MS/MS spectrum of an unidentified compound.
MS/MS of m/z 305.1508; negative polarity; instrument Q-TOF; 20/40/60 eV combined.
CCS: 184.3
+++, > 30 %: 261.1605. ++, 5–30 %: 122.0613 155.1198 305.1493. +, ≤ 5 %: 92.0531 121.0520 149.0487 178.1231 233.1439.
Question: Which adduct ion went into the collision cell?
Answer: [M-H]-
Question: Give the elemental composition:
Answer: C16H22N2O4
Question: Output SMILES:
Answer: CC1(C)CCN(CC(=O)N2CCc3occc3C2C(=O)O)C1
Question: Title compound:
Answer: 5-[2-(3,3-dimethylpyrrolidin-1-yl)acetyl]-4H,5H,6H,7H-furo[3,2-c]pyridine-4-carboxylic acid
